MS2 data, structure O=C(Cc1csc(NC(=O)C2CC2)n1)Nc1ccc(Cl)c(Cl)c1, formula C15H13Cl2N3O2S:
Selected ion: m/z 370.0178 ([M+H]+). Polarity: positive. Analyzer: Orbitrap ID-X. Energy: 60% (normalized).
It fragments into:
strong (>30%): 69.033 [C4H5O+] 113.017 [C4H5N2S+]
medium (5-30%): 141.012 [C5H5N2OS+] 181.043 [C8H9N2OS+]
weak (<5%): 70.995 154.032
